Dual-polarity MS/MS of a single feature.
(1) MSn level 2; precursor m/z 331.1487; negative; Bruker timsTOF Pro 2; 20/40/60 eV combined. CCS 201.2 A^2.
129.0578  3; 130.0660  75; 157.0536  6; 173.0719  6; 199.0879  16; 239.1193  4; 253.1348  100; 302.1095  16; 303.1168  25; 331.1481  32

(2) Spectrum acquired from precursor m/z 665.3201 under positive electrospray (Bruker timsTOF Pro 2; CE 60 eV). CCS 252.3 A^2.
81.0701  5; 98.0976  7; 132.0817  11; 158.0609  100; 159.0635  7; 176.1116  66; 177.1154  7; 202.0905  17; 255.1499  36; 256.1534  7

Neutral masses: 332.1560 from 331.1487 as [M-H]-; 332.1564 from 665.3201 as [2M+H]+.
- Candidate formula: C18H24N2O2S
- For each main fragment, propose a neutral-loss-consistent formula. from the [2M+H]+ precursor, 255.1499 C16H19N2O+; 202.0905 C9H16NO2S+; 176.1116 C8H18NOS+; 158.0609 C10H8NO+; 132.0817 C9H10N+
- Suggested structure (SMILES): CCS(=O)C1CCCC(NC(=O)c2c(C)[nH]c3ccccc23)C1
- Name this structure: N-[3-(ethanesulfinyl)cyclohexyl]-2-methyl-1H-indole-3-carboxamide
